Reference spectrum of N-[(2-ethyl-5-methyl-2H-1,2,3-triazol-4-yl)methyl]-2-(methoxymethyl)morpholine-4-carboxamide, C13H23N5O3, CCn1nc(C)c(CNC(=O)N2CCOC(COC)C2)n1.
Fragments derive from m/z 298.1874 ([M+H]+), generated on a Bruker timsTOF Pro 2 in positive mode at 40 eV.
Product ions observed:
-----
- 96.0569 (450) (C4H6N3+)
- 98.0617 (70) (C5H8NO+)
- 100.0744 (163) (C5H10NO+)
- 114.0561 (36) (C5H8NO2+)
- 124.0873 (1000) (C6H10N3+)
- 132.1035 (321) (C6H14NO2+)
-----
